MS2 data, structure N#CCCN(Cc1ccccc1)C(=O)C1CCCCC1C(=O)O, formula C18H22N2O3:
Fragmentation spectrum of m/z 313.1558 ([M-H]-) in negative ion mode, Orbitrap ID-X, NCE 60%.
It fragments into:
41.998 | 225 CNO-
102.034 | 40 C7H4N-
104.050 | 77 C7H6N-
106.065 | 23 C7H8N-
109.065 | 115 C7H9O-
122.024 | 113
132.044 | 88 C8H6NO-
136.076 | 59 C8H10NO-
160.039 | 110
188.070 | 20 C11H10NO2-
196.112 | 21 C14H14N-
212.107 | 44 C14H14NO-
213.078 | 89 C13H11NO2-
214.122 | 1000 C14H16NO-
216.138 | 178 C14H18NO-
242.117 | 141 C15H16NO2-
